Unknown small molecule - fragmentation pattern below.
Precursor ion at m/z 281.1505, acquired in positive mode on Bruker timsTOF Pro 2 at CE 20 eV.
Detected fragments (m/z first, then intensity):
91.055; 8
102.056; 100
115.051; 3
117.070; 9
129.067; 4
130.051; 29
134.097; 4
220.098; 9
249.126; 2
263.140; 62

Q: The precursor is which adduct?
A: [M+H]+
Q: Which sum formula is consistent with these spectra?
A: C14H20N2O4
Q: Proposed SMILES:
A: N(C(=O)CN(C)C(=O)OC)C(CO)Cc1ccccc1
